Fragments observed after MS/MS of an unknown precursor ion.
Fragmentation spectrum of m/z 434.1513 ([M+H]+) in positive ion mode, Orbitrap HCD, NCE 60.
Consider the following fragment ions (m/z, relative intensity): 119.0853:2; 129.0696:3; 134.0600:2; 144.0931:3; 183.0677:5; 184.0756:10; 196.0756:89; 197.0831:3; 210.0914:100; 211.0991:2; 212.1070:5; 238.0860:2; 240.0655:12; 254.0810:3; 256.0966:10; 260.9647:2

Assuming [M+H]+, subtracting the adduct gives 434.1513 - 1.0073 = 433.1440 Da for the neutral.
Taking C26H24ClNO3 from the 101 candidates at 5 ppm (-1.0 ppm error, RDBE 15).
Working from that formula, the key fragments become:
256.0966 C15H14NO3+, loss of C11H11Cl
240.0655 C14H10NO3+, loss of C12H15Cl
212.1070 C14H14NO+, loss of C12H11ClO2
210.0914 C14H12NO+, loss of C12H13ClO2
196.0756 C13H10NO+, loss of C13H15ClO2
184.0756 C12H10NO+, loss of C14H15ClO2
183.0677 C12H9NO+, loss of C14H16ClO2
Bond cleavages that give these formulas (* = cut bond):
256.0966 *Oc1ccc2ncc(C=CC(=O)O)c(C3CC3)c2c1
240.0655 *c1c(C=CC(=O)O)cnc2ccc(OC(*)C)cc12
212.1070 *c1cnc2ccc(OC(*)C)cc2c1C1CC1
184.0756 *Oc1ccc2ncc(*)c(C3CC3)c2c1
Result: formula C26H24ClNO3, SMILES CC(Oc1ccc2ncc(C=CC(=O)O)c(C3CC3)c2c1)c1c(Cl)cccc1C1CC1
